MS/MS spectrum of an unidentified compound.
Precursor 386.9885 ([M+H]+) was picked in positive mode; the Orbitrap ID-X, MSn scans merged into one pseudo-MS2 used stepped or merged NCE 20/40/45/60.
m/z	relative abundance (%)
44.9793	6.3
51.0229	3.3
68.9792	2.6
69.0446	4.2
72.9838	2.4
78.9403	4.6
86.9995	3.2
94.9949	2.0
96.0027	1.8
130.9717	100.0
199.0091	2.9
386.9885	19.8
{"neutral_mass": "385.9814", "precursor_ion": "C16H14Cl3N2OS+", "fragments": "130.9717 C5H4ClS+; 69.0446 C3H5N2+", "formula": "C16H13Cl3N2OS", "rdbe": "10", "class": "Benzenoids > Benzene and substituted derivatives > Benzylethers", "groups": "benzene ring, thiophene, imidazole, aryl chloride", "name": "Tioconazole", "smiles": "Clc1ccc(C(Cn2ccnc2)OCc2ccsc2Cl)c(Cl)c1"}
